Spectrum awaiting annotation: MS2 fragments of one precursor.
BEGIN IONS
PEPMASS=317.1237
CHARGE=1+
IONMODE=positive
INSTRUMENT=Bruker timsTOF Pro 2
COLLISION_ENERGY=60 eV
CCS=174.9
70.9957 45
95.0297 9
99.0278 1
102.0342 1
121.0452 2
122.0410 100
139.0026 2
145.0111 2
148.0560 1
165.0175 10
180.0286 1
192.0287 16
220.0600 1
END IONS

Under [M+H]+, neutral M equals 317.1237 - 1.0073 = 316.1164 Da.
Elemental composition C16H17FN4S (+2.0 ppm, RDBE 10), picked from 52 formulas within 10 ppm.
What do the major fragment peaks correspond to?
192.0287 C10H7FNS+, loss of C6H11N3
95.0297 C6H4F+, loss of C10H14N4S
Fragment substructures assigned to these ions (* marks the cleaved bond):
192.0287 *Cc1csc(-c2ccc(F)cc2)n1
95.0297 *c1ccc(F)cc1
Confirmed: c1ccnn1CC(C)NCc1csc(-c2ccc(F)cc2)n1 (C16H17FN4S).
